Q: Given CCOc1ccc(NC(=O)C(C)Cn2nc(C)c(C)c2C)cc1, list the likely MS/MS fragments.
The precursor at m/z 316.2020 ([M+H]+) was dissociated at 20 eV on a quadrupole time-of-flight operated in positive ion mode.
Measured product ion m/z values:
Intense, 30-100% | 179.1189 [C10H15N2O+]
Moderate, 5-30% | 111.0922 [C6H11N2+],206.1186 [C12H16NO2+],316.2027 [C18H26N3O2+]
Faint, 0-5% | 188.1077 [C12H14NO+]
CCS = 184.9
